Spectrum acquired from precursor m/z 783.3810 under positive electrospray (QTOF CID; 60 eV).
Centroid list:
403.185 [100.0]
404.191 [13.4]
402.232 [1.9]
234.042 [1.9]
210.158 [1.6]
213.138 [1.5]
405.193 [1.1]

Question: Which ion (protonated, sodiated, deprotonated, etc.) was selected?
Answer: [2M+Na]+
Question: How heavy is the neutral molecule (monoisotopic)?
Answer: 380.1961
Question: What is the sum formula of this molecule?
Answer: C20H24N6O2
Question: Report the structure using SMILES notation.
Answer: Cn1cnc(C(=O)N2CCC(C3OCCC3Nc3ccc(C#N)cn3)CC2)c1
